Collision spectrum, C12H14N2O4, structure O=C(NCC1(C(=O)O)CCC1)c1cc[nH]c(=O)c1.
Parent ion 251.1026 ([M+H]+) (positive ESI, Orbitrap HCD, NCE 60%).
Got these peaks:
+++, > 30 %	56.049 [C3H6N+] 94.029 [C5H4NO+] 95.036 [C5H5NO+] 122.024 [C6H4NO2+] 151.050 [C7H7N2O2+]
++, 5–30 %	41.038 [C3H5+] 67.018 [C4H3O+] 67.054 [C5H7+] 70.028 [C3H4NO+] 96.044 [C5H6NO+] 111.055 [C5H7N2O+] 127.026 [C5H5NO3+] 139.050 [C6H7N2O2+] 140.034 [C6H6NO3+]
+, ≤ 5 %	78.034 [C5H4N+] 112.039 [C5H6NO2+] 121.040 [C6H5N2O+] 123.031 [C6H5NO2+] 123.055 [C6H7N2O+] 187.050 [C10H7N2O2+]
